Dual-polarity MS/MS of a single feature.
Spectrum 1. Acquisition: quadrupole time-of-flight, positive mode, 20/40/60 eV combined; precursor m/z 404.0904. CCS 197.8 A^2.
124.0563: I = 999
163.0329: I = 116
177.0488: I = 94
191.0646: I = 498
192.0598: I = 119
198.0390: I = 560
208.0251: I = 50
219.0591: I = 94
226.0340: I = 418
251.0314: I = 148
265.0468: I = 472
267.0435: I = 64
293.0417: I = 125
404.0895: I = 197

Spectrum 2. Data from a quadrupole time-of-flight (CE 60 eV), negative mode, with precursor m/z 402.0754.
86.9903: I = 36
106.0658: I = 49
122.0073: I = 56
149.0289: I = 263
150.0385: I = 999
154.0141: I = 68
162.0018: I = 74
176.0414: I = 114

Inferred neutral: 403.0831 from 404.0904 as [M+H]+, 403.0827 from 402.0754 as [M-H]-
State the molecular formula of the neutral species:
C19H18FN3O2S2
Annotate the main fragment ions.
from the [M+H]+ precursor, 293.0417 C13H13N2O2S2+, 265.0468 C12H13N2OS2+, 198.0390 C9H9FNOS+, 163.0329 C8H7N2S+, 124.0563 C7H7FN+
In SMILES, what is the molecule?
C(SCC(=O)Nc1ccc(F)cc1)c1nc2sc3c(c2c(=O)[nH]1)CCCC3
